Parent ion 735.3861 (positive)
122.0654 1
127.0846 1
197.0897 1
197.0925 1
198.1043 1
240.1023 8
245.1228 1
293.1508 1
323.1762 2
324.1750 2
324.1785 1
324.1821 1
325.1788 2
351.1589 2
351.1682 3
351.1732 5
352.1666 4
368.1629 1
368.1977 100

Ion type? [2M+H]+
Neutral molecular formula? C21H25N3O3
Precursor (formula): C42H51N6O6+
Total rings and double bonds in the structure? 11
Elucidated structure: COc1ccc(NC(=O)c2ccc(CN3CCCC(C(N)=O)C3)cc2)cc1
MS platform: Bruker timsTOF Pro 2
Energy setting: 20/40/60 eV combined
